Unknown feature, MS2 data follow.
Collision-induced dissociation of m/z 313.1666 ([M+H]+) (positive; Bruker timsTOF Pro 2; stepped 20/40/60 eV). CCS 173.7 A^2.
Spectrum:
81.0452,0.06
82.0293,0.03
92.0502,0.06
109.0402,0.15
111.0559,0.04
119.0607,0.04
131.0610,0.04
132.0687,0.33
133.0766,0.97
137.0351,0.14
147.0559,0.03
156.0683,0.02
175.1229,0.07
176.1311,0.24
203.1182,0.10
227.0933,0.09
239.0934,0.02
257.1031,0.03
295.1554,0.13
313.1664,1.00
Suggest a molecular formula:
C17H20N4O2
Notes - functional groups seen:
amide; methoxy; aniline nitrogen; benzene ring
Any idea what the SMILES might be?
COc1ccc(C(=O)N2CC(C(C)C)Nc3ccccc32)nn1
